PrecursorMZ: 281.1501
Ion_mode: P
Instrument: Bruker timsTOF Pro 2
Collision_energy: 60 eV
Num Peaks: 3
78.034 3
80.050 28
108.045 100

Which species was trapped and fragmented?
[M+H]+
MONOISOTOPIC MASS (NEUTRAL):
280.1423
Possible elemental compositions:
C14H20N2O4 (+1.8 ppm), C7H17F5N6 (-2.4 ppm), C9H21ClN6O2 (+4.9 ppm), C12H17FN6O (-7.0 ppm); 18 CHNOPSFCl formulas within 10 ppm
Determine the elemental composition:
C14H20N2O4
Give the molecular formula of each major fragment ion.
108.045 C6H6NO+, 80.050 C5H6N+
Present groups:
carboxylic acid; amide
Output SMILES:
Cn1cccc1C(=O)N(CCC(=O)O)CC1CCCO1
